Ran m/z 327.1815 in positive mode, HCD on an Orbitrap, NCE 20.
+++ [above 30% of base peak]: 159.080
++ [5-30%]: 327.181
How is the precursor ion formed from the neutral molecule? [M+H]+
Formula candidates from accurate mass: C18H22N4O2 (-0.2 ppm), C9H24FN8O2P (-0.5 ppm), C15H26ClF3N2 (+1.7 ppm), C13H22F4N4O (+3.8 ppm), C17H26O6 (+3.9 ppm); 17 CHNOPSFCl formulas within 5 ppm
Formula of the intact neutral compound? C18H22N4O2
Structure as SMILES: O=C(c1ccc2c(c1)CCCC2)N1CCCCC1c1nc(=O)[nH][nH]1
Compound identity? 5-[1-(5,6,7,8-tetrahydronaphthalene-2-carbonyl)piperidin-2-yl]-2,3-dihydro-1H-1,2,4-triazol-3-one
